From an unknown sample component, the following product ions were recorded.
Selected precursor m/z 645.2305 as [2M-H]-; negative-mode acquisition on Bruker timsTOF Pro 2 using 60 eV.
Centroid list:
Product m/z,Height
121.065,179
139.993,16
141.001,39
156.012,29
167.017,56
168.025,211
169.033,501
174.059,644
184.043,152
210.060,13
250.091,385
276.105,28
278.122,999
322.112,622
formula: C16H21NO4S
smiles: CC1=C(C)CN(S(=O)(=O)c2ccc(CCC(=O)O)cc2)CC1
